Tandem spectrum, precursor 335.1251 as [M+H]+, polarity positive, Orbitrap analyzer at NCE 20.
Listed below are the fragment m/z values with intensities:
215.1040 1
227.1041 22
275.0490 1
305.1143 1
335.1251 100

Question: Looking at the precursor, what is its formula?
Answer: C17H15N6O2+
Question: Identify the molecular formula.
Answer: C17H14N6O2
Question: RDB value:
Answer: 14
Question: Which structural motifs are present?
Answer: benzene ring, pyrazole, pyrimidine
Question: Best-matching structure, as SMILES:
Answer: Cn1nccc1-c1ccnc2nc(C3COc4ccccc4O3)nn12
